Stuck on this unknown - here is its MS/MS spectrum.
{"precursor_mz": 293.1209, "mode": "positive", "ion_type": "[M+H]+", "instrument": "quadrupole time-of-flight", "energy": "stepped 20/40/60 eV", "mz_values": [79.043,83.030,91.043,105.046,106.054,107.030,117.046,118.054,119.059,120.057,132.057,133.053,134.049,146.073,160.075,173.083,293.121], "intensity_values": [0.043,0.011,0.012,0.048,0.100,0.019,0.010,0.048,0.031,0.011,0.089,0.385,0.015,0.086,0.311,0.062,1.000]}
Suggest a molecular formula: C17H13FN4. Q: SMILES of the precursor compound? Fc1ccc(C#CCNc2ccc(-n3cncn3)cc2)cc1. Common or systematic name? N-[3-(4-fluorophenyl)prop-2-yn-1-yl]-4-(1H-1,2,4-triazol-1-yl)aniline.
